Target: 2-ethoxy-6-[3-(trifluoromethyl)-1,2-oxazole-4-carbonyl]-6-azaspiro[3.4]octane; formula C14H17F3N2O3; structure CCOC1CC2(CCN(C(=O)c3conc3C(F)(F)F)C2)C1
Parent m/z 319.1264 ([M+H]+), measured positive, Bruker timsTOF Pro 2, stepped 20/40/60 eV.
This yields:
- LARGE (>30%): 93.070	110.097	163.996	273.085	319.127
- MEDIUM (5-30%): 68.050	68.995	69.057	77.039	81.070	91.055
- SMALL (<5%): 79.055	115.995	121.004	136.001	193.023
Ion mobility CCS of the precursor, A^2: 169.3
